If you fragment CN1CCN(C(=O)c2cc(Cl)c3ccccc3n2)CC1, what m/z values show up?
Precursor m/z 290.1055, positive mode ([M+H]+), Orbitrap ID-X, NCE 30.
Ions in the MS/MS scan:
strong (>30%): 233.0478 [C12H10ClN2O+] 247.0634 [C13H12ClN2O+]
medium (5-30%): 180.0212 189.0215 [C10H6ClN2+] 272.0951 [C15H15ClN3+]
weak (<5%): 259.0634 [C14H12ClN2O+] 290.1059 [C15H17ClN3O+]
